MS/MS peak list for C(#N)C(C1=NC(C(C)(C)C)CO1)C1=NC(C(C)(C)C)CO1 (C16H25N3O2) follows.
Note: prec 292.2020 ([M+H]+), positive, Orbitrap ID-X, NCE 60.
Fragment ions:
41.0387 35 C3H5+
44.0495 55 C2H6N+
55.0542 686 C4H7+
57.0699 954 C4H9+
68.0130 45 C3H2NO+
69.0446 60 C3H5N2+
83.0854 999 C6H11+
93.9924 23
100.1120 550 C6H14N+
111.0189 21
136.0506 70 C6H6N3O+
137.0345 80 C6H5N2O2+
151.0502 67
192.1132 27 C10H14N3O+
193.0972 934 C10H13N2O2+
292.2021 93 C16H26N3O2+
